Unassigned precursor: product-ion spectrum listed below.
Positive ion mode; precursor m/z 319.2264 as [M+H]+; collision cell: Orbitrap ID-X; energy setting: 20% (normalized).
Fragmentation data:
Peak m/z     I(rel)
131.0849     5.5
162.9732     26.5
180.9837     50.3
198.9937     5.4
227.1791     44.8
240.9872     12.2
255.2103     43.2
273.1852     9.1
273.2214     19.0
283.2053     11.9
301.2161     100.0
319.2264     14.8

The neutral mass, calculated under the [M+H]+ assumption, is 319.2264 - 1.0073 = 318.2191 Da.
There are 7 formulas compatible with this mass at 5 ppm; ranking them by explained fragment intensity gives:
C20H30O3 -1.2 ppm, 68%
C17H31FO4 -4.8 ppm, 52%
C14H31N4O2P +2.1 ppm, 51%
Highest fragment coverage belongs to C20H30O3, which deviates by -1.2 ppm and has RDBE 6.
Formulas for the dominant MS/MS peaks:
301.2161 C20H29O2+, loss of water (H2O)
283.2053 C20H27O+, loss of two waters (H4O2)
273.2214 C19H29O+, loss of formic acid (or H2O + CO) (CH2O2)
273.1852 C18H25O2+, loss of C2H6O
255.2103 C19H27+, loss of CH4O3
227.1791 C17H23+, loss of C3H8O3
131.0849 C10H11+, loss of C10H20O3
Pieces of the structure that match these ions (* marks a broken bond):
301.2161 *C1(C)CC23CCC4C5(C)CCCC4(COC5=O)C2CCC1C3
273.2214 *CC12CCCC(*)(C)C1CCC13CC(CCC12)C(C)(O)C3
273.1852 *CC12CCC3C4(C)CCCC3(COC4=O)C1CCC(*)C2
The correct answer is Tripterifordin, C20H30O3, SMILES CC1(O)CC23CCC4C5(C)CCCC4(COC5=O)C2CCC1C3.
So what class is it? Prenol lipids
What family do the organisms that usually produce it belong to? Celastraceae
